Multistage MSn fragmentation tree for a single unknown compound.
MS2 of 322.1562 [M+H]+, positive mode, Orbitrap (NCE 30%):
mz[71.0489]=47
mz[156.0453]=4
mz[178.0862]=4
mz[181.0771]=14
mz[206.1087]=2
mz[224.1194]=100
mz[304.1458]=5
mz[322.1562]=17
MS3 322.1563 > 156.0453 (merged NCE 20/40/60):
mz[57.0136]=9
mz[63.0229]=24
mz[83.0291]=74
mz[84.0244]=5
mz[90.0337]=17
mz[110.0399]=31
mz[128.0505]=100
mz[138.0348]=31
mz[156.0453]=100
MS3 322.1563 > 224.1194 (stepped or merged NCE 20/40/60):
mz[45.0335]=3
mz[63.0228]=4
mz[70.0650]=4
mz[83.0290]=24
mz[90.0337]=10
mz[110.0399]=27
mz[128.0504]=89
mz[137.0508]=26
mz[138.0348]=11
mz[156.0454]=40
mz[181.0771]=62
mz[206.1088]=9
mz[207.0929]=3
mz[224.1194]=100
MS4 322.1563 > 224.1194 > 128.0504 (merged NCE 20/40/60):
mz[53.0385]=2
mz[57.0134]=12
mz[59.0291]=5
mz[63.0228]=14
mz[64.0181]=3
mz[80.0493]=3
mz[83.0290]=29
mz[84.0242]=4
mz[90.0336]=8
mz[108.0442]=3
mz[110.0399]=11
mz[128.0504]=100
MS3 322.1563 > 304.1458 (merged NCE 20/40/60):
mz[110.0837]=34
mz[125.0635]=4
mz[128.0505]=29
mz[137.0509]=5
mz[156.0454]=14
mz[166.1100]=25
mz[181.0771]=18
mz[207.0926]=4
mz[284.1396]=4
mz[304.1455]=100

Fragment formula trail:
C16H21FN3O3+ -(C5H6O2)-> C11H15FN3O+
C16H21FN3O3+ -(H2O)-> C16H19FN3O2+
Q: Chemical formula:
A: C16H20FN3O3
Q: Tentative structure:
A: C1CN(C(=O)C2CCCO2)CCN1C(=O)c1ncc(C)cc1F
